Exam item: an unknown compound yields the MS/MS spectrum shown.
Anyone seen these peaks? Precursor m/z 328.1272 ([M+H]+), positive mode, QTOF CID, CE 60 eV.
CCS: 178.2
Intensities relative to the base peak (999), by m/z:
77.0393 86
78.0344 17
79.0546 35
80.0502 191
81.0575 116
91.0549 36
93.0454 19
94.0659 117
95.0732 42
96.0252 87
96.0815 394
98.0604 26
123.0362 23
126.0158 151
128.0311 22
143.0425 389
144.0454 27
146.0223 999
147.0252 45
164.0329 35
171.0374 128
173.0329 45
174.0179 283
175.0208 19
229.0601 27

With [M+H]+ as the ion type, we get M = 328.1272 - 1.0073 = 327.1199.
Formula: C15H16F3N3O2, +1.4 ppm, RDBE 8 (one of 51 candidates at 10 ppm).
Fragment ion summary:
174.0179 C7H3F3NO+, loss of C8H14N2O
173.0329 C7H4F3N2+, loss of C8H13NO2
146.0223 C6H3F3N+, loss of C9H14N2O2
96.0815 C6H10N+, loss of C9H7F3N2O2
Interpreted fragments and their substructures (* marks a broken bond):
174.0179 *C(=O)c1ccc(C(F)(F)F)nc1
146.0223 *c1ccc(C(F)(F)F)nc1
Assigned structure Cc1noc(C)c1C(C)(C)NC(=O)c1ccc(C(F)(F)F)nc1; molecular formula C15H16F3N3O2.
